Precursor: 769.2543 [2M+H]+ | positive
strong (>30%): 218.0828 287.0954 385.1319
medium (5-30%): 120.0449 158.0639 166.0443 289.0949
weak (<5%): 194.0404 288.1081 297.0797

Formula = C21H21ClN2O3
Precursor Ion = C42H43Cl2N4O6+
Fragments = 385.1319 C21H22ClN2O3+, 287.0954 C16H16ClN2O+, 218.0828 C12H12NO3+, 120.0449 C7H6NO+
Groups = amide, benzene ring, aryl chloride
Smiles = C1CN(C(=O)c2cccc(NC(=O)C3CCCO3)c2)Cc2cc(Cl)ccc21
Instrument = Bruker timsTOF Pro 2
Collision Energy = 60 eV
Ccs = 264.4
